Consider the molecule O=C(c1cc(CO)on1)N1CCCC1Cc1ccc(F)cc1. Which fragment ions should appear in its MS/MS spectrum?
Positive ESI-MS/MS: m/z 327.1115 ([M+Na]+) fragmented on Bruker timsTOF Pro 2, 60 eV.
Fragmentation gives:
mz: [74.999,83.027,83.031,83.061,84.082,91.056,95.029,109.045,115.053,117.058,120.075,122.059,132.087,133.045,135.062,139.057,145.048,146.051,195.068]
y: [4,4,5,3,3,5,5,100,7,6,5,3,3,4,7,3,3,14,3]
ann: [null,null,null,null,"C5H10N+",null,"C6H4F+","C7H6F+",null,null,null,"C5H9NNaO+",null,"C9H6F+","C9H8F+",null,null,null,null]
CCS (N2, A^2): 173.0
